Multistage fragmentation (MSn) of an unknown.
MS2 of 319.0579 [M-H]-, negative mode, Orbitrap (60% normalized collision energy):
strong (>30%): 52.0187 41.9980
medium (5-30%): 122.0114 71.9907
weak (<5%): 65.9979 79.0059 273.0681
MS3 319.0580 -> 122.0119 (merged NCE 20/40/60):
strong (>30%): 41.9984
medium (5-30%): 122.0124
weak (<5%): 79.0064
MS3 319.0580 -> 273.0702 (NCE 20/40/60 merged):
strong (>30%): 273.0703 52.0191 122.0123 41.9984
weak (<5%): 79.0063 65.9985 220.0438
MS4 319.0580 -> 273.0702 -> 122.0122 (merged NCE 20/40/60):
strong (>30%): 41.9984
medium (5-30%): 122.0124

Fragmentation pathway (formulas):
C15H15N2O2S2- -(C10H13S2)-> C5H2N2O2-
C15H15N2O2S2- -(CH2S)-> C14H13N2O2S- -(C9H11S)-> C5H2N2O2-
1. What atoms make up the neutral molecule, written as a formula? C15H16N2O2S2
2. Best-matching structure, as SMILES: O=C(Nc1onc2c1CSC2)C1(c2cccs2)CCCC1
